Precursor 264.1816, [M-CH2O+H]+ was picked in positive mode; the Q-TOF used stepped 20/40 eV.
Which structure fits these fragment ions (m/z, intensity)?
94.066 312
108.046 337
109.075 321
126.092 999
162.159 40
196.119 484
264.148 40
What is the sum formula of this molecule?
C14H23N5O2
What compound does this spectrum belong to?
rac-(3R,4R)-N-cyclopentyl-3-methoxy-N-methyl-4-(1H-1,2,3-triazol-4-yl)pyrrolidine-1-carboxamide
Which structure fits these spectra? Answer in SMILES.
COC1CN(C(=O)N(C)C2CCCC2)CC1c1c[nH]nn1
